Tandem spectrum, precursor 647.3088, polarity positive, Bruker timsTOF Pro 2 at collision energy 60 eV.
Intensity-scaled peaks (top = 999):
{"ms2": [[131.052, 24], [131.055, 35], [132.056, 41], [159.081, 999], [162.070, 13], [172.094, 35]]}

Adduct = [2M+H]+
Formula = C20H21NO3
Smiles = COc1cccc(CC(=O)NC(C)c2oc3ccccc3c2C)c1
Name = 2-(3-methoxyphenyl)-N-[(1R)-1-(3-methyl-1-benzofuran-2-yl)ethyl]acetamide
